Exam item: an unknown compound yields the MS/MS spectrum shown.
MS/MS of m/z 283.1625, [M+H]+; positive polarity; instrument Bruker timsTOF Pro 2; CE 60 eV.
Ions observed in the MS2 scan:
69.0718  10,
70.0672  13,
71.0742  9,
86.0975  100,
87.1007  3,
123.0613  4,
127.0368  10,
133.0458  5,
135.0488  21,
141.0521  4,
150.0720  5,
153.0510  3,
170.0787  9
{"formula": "C15H20F2N2O", "smiles": "C(=O)(C(N)C(C)(C)C)N1CCc2c(F)ccc(F)c2C1"}
